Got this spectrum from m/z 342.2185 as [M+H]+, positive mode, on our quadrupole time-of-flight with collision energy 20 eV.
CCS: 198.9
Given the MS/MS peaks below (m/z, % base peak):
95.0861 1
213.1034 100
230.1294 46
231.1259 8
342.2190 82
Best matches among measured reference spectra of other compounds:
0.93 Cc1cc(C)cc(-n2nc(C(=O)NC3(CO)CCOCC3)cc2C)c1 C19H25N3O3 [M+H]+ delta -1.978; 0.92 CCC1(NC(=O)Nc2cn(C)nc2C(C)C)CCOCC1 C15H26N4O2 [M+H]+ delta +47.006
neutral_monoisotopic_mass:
341.2103
Best-fit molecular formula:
C20H27N3O2
Give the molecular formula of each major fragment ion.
230.1294 C13H16N3O+; 213.1034 C13H13N2O+
In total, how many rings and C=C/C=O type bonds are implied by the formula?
9
Give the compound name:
1-(3,5-dimethylphenyl)-5-methyl-N-[(1r,4r)-4-(hydroxymethyl)cyclohexyl]-1H-pyrazole-3-carboxamide
Suggested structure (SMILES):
C1CC(NC(=O)c2cc(C)n(-c3cc(C)cc(C)c3)n2)CCC1CO
